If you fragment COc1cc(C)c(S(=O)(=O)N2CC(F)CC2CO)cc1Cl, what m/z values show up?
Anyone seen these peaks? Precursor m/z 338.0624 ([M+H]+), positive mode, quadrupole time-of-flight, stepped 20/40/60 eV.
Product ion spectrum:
s 30-100%	102.072, 105.034, 155.026, 218.988
m 5-30%	77.039, 82.065, 89.039, 91.055, 112.008, 125.016, 157.042, 162.023, 171.021, 182.029, 320.053, 338.062
